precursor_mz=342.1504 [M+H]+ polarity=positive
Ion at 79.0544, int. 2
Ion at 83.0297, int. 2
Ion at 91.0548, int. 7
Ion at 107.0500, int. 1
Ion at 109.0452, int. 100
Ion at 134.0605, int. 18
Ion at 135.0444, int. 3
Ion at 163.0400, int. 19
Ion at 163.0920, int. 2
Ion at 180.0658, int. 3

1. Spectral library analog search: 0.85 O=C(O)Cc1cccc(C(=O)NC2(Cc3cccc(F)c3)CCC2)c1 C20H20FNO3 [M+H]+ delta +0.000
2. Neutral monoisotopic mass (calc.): 341.1427
3. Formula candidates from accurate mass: C20H20FNO3 (+1.2 ppm), C17H25Cl2N3 (+1.7 ppm), C14H26Cl2FN3O (-1.7 ppm), C14H29Cl2N3S (-8.2 ppm); 50 CHNOPSFCl formulas within 10 ppm
4. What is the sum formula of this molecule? C20H20FNO3
5. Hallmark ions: 109.0452 = fluorobenzyl
6. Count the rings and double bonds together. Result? 11
7. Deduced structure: O=C(O)Cc1cccc(C(=O)NCC2(c3ccc(F)cc3)CCC2)c1
8. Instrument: Bruker timsTOF Pro 2
9. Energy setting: 40 eV
10. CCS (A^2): 181.7
